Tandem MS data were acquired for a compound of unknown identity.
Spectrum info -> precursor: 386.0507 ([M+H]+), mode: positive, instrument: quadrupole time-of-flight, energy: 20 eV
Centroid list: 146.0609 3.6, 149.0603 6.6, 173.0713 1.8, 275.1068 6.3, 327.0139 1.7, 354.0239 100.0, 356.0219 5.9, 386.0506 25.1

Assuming [M+H]+, what neutral mass results? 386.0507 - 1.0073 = 385.0434 Da.
The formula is C18H16BrN3O2 (+2.2 ppm, RDBE 12).
Top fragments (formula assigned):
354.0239 C17H13BrN3O+, loss of methanol (CH4O)
275.1068 C17H13N3O+, loss of CH4BrO
149.0603 C9H9O2+, loss of C9H8BrN3
146.0609 C9H8NO+, loss of C9H9BrN2O
Possible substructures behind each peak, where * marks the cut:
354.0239 *Cc1cccc(C(=O)Nc2cnn(-c3ccccc3Br)c2)c1
275.1068 *Cc1cccc(C(=O)Nc2cnn(-c3ccccc3*)c2)c1
149.0603 *C(=O)c1cccc(COC)c1
Our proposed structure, COCc1cccc(C(=O)Nc2cnn(-c3ccccc3Br)c2)c1, matches the formula C18H16BrN3O2.
